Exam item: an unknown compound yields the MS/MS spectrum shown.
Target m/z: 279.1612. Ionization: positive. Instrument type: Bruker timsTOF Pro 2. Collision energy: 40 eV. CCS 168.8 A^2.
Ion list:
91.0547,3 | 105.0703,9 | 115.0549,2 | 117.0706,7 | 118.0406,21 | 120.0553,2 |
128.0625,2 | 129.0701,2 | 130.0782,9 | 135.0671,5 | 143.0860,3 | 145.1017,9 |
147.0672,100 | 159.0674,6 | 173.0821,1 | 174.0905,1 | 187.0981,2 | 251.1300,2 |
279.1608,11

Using [M+H]+, the arithmetic 279.1612 - 1.0073 gives 278.1539 Da for M.
Q: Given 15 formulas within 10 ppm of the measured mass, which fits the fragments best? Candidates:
C14H19FN4O -1.3 ppm, 97%
C17H18N4 +2.8 ppm, 98%
C7H16F2N10 +4.2 ppm, 32%
C14H22N4S -9.3 ppm, 97%
Fragment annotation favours C17H18N4, with a +2.8 ppm error and RDBE of 11.
Breaking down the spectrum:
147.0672 C7H7N4+, loss of C10H12
145.1017 C11H13+, loss of C6H6N4
130.0782 C10H10+, loss of C7H9N4
118.0406 C6H4N3+, loss of C11H15N
105.0703 C8H9+, loss of C9H10N4
These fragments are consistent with 3-(2-methylphenyl)-1-{7H-pyrrolo[2,3-d]pyrimidin-4-yl}pyrrolidine, C17H18N4 (Cc1ccccc1C1CCN(c2ncnc3[nH]ccc23)C1).
